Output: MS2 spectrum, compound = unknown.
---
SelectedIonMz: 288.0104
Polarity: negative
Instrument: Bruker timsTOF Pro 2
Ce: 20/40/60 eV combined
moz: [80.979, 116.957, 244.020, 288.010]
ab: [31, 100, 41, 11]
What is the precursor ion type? [M-H]-. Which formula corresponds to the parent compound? C11H12ClNO4S. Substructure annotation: carboxylic acid; amide; morpholine; thiophene; aryl chloride. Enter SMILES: O=C(O)CC1COCCN1C(=O)c1ccc(Cl)s1.
